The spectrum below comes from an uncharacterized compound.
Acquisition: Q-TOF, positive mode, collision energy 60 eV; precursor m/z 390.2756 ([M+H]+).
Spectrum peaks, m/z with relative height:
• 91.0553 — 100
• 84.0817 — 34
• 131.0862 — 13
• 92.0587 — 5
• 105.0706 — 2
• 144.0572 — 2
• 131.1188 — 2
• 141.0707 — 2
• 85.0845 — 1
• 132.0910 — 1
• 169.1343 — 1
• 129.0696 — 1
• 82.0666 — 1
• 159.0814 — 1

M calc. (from [M+H]+): 390.2756 - 1.0073 = 389.2683 Da
Neutral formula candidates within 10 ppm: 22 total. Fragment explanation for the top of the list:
C22H35N3O3 +1.2 ppm, 99%
C19H36FN3O4 -1.7 ppm, 98%
C15H32FN9O2 +5.2 ppm, 98%
C17H33F2N7O -8.1 ppm, 95%
C18H31N9O +8.1 ppm, 95%
Equal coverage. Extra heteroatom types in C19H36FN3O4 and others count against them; C22H35N3O3 stands (+1.2 ppm, RDBE 7).
Identify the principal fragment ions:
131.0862 C10H11+, loss of C12H25N3O3
91.0553 C7H7+, loss of C15H29N3O3; benzyl/tropylium
84.0817 C5H10N+, loss of C17H26N2O3; tetrahydropyridinium (piperidine type)
The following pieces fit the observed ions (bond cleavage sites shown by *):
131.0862 *C(*)(C)CCc1ccccc1
91.0553 *Cc1ccccc1
84.0817 *C1CCN(*)CC1
The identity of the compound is CC(C)NC(=O)CN(C)C1CCN(C(=O)C(C)(O)CCc2ccccc2)CC1, formula C22H35N3O3.
Remember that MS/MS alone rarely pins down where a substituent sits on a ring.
